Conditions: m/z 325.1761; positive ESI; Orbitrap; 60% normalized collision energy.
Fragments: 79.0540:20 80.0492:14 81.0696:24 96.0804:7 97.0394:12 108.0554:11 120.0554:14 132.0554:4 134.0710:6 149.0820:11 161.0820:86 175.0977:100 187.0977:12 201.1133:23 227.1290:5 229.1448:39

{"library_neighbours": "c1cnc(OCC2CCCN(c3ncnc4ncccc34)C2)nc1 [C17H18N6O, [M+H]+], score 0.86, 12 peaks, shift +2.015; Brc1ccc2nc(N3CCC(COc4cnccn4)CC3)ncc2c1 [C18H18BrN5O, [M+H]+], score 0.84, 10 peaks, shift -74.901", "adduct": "[M+H]+", "candidate_formulas": "C16H30ClFOS (-0.5 ppm), C17H20N6O (-3.2 ppm), C14H29O6P (-4.2 ppm); 18 CHNOPSFCl formulas within 5 ppm", "formula": "C17H20N6O", "precursor_ion": "C17H21N6O+", "fragments": "229.1448 C13H17N4+; 201.1133 C11H13N4+; 175.0977 C9H11N4+; 161.0820 C8H9N4+; 81.0696 C6H9+", "name": "2-[(1-{5-methylpyrazolo[1,5-a]pyrimidin-7-yl}piperidin-3-yl)methoxy]pyrimidine", "smiles": "Cc1cc(N2CCCC(COc3ncccn3)C2)n2nccc2n1"}
